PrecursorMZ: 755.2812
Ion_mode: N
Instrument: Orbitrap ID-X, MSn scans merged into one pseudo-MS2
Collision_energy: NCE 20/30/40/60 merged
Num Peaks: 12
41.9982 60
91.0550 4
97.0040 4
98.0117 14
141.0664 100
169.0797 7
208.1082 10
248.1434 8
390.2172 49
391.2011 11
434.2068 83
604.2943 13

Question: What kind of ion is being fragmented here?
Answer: [M+Cl]-
Question: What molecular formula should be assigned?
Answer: C37H48N6O5S2
Question: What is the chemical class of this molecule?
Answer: Carboxylic acids and derivatives / Amino acids, peptides, and analogues
Question: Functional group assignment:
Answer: amide, alcohol, urea, carbamate, benzene ring, thiazole
Question: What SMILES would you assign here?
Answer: CC(C)c1nc(CN(C)C(=O)NC(C(=O)NC(Cc2ccccc2)CC(O)C(Cc2ccccc2)NC(=O)OCc2cncs2)C(C)C)cs1
Question: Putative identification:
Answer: ritonavir
